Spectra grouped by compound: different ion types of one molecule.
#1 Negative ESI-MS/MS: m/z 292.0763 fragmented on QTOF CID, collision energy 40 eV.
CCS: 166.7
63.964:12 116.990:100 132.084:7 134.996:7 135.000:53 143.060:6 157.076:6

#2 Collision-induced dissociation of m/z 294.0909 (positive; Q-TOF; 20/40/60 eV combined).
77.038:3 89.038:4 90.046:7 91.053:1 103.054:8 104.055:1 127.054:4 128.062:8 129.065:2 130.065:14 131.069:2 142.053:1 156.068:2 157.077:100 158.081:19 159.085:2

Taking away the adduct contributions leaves 293.0836 from 292.0763 as [M-H]-, 293.0836 from 294.0909 as [M+H]+.
- Predicted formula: C13H15N3O3S
- Annotate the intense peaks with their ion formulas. from the [M+H]+ precursor, 157.077 C10H9N2+, 90.046 C7H6+, 89.038 C7H5+, 77.038 C6H5+
- In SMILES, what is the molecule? CC(C(N)=O)S(=O)(=O)Cc1ccc(-n2cccn2)cc1
